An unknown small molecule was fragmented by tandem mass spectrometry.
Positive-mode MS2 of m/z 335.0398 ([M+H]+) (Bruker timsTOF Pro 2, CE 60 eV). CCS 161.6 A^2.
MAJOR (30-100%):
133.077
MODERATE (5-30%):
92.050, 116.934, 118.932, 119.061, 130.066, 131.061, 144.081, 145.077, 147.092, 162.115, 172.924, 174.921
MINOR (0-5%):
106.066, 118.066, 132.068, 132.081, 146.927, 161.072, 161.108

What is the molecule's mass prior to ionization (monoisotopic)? 334.0317
What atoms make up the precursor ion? C15H16BrN2O2+
MS2 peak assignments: 172.924 C5H2BrO2+; 144.081 C10H10N+; 133.077 C8H9N2+; 130.066 C9H8N+; 92.050 C6H6N+
Fragment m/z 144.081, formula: C10H10N+
To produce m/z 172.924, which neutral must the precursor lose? C10H14N2
What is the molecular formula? C15H15BrN2O2
Hydrogen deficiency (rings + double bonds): 9
Which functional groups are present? amide, aniline nitrogen, benzene ring, furan, aryl bromide
Candidate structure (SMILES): CN1CCCN(C(=O)c2occc2Br)c2ccccc21
